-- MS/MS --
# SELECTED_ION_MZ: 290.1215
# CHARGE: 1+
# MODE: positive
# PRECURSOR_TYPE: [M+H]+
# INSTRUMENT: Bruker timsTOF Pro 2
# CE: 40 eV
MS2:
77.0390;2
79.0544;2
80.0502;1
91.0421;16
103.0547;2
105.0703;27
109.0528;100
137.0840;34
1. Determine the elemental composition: C16H19NO2S
2. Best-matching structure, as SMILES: CCOc1cccc(CS(=O)Cc2ccccc2C)n1
3. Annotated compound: 2-ethoxy-6-{[(2-methylphenyl)methanesulfinyl]methyl}pyridine
